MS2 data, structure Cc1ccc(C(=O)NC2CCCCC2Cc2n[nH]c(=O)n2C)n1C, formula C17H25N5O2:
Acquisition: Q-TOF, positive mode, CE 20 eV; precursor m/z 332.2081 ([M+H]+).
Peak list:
above 30% of base peak: 122.061 [C7H8NO+], 237.135 [C11H17N4O2+]. 5-30%: 96.081 [C6H10N+], 194.129 [C10H16N3O+], 332.208 [C17H26N5O2+].
Collision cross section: 185.2
